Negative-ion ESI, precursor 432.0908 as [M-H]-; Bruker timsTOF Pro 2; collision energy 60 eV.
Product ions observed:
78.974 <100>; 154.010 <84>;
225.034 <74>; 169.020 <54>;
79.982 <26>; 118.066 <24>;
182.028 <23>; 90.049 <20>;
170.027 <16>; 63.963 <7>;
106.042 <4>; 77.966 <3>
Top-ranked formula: C19H20ClN5O3S. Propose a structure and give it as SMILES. Cc1cc(C)n(-c2ccc(Cl)c(C(=O)NCCc3ccc(S(N)(=O)=O)cc3)n2)n1. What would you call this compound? 3-chloro-6-(3,5-dimethyl-1H-pyrazol-1-yl)-N-[2-(4-sulfamoylphenyl)ethyl]pyridine-2-carboxamide.
